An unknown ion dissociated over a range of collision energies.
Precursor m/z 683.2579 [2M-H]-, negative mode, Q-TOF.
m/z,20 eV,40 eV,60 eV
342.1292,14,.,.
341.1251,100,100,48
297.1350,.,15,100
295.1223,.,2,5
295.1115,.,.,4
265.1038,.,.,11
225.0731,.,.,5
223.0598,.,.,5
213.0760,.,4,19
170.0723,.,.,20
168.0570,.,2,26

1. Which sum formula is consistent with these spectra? C17H18N4O4
2. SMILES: COC1(C(=O)O)CCN(C(=O)c2cccc(Nc3cnccn3)c2)C1
